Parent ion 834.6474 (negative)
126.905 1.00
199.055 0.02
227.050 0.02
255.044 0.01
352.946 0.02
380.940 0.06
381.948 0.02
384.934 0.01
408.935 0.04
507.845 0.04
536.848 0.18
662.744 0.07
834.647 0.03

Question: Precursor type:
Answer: [M-H]-
Question: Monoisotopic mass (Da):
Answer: 835.6551
Question: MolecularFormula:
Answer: C20H8I4O5
Question: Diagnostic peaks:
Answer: 126.905 = iodide
Question: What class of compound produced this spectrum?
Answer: 1-benzopyrans
Question: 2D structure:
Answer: O=C1OC2(c3ccccc31)c1cc(I)c(O)c(I)c1Oc1c2cc(I)c(O)c1I
Question: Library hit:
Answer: Erythrosin B
Question: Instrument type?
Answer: Orbitrap ID-X
Question: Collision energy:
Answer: stepped or merged NCE 20/30/60
